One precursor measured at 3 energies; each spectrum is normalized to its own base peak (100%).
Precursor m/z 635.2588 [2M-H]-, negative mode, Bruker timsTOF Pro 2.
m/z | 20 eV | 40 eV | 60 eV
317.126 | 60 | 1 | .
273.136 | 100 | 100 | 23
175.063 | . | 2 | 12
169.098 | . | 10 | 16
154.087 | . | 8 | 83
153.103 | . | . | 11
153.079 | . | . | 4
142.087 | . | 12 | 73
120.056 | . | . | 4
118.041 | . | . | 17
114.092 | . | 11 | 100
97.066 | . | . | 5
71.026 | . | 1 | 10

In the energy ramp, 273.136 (C14H17N4O2-) starts as the base peak and 114.092 (C6H12NO-) ends as it.
Q: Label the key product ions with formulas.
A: 317.126 C15H17N4O4-; 273.136 C14H17N4O2-; 175.063 C8H7N4O-; 154.087 C8H12NO2-; 142.087 C7H12NO2-; 118.041 C6H4N3-; 114.092 C6H12NO-; 71.026 C2H3N2O-
Q: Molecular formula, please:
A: C15H18N4O4
Q: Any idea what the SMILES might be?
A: n1oc(CNC(=O)C(C(=O)O)C(C)(C)C)nc1-c1ccncc1
Q: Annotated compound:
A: 3,3-dimethyl-2-({[3-(pyridin-4-yl)-1,2,4-oxadiazol-5-yl]methyl}carbamoyl)butanoic acid
